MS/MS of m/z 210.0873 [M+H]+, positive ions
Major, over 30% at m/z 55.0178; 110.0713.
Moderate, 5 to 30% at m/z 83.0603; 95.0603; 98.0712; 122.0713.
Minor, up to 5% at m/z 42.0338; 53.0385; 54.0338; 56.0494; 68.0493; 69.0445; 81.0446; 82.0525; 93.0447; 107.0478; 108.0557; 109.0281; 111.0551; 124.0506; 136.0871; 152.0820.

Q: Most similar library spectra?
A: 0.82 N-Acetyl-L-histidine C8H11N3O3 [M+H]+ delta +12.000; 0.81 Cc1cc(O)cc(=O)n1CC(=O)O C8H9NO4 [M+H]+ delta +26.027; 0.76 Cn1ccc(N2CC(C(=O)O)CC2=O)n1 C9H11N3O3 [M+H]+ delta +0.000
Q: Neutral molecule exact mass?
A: 209.0800
Q: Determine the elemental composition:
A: C9H11N3O3
Q: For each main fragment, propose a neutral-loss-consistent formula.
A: 122.0713 C6H8N3+; 110.0713 C5H8N3+; 95.0603 C5H7N2+; 83.0603 C4H7N2+; 55.0178 C3H3O+
Q: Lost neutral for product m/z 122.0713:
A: C3H4O3
Q: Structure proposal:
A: C1Cn2nc(C)cc2N(CC(=O)O)C1=O
Q: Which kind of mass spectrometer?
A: Orbitrap ID-X
Q: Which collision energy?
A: NCE 60%
